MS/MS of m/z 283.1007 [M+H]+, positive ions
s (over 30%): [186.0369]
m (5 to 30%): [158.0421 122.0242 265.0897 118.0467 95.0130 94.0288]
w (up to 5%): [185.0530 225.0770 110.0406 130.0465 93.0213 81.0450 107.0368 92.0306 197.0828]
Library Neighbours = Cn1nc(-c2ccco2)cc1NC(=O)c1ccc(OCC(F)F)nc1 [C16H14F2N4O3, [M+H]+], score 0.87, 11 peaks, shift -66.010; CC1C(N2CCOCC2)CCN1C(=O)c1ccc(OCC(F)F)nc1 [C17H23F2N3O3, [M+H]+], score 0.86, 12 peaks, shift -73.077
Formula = C12H12F2N4O2
Neutral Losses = H2O (water) to 265.0897
Smiles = Cc1cnc(NC(=O)c2ccc(OCC(F)F)nc2)[nH]1
Instrument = Bruker timsTOF Pro 2
Collision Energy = 40 eV
Ccs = 167.6
